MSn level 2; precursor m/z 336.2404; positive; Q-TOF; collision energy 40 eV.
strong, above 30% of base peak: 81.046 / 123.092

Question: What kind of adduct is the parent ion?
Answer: [M+H]+
Question: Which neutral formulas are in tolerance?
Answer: C16H34ClN3O2 (-2.5 ppm), C17H29N5O2 (+3.0 ppm), C17H37NOS2 (+4.4 ppm); 10 CHNOPSFCl formulas within 10 ppm
Question: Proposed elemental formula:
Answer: C17H29N5O2
Question: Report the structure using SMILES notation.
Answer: CCCn1cc(CN2CCCN(C(=O)N3CCOCC3)CC2)cn1
Question: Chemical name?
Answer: 1-(morpholine-4-carbonyl)-4-[(1-propyl-1H-pyrazol-4-yl)methyl]-1,4-diazepane
